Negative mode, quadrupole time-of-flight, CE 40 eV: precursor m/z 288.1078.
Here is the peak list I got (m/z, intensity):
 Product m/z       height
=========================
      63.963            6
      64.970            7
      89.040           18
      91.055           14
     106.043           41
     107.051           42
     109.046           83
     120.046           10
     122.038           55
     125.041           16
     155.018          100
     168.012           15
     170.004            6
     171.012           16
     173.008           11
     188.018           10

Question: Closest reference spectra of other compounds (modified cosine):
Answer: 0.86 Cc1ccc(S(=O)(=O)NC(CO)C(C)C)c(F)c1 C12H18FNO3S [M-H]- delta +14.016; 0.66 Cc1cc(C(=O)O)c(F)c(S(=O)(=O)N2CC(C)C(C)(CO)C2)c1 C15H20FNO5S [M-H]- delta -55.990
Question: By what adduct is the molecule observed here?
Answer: [M-H]-
Question: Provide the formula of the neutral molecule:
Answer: C13H20FNO3S
Question: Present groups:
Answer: alcohol, sulfonamide, benzene ring, aryl fluoride
Question: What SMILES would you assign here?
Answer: Cc1cccc(S(=O)(=O)NC(CO)C(C)(C)C)c1F
